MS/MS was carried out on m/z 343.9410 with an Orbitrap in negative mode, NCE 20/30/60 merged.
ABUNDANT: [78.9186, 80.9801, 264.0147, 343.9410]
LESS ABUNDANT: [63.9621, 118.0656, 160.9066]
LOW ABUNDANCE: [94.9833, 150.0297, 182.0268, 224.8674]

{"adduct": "[M-H]-", "precursor_ion": "C12H11BrNO2S2-", "neutral_losses": "BrH (hydrogen bromide) to 264.0147", "formula": "C12H12BrNO2S2", "name": "5-bromo-N-(1-phenylethyl)thiophene-2-sulfonamide", "smiles": "CC(NS(=O)(=O)c1ccc(Br)s1)c1ccccc1"}
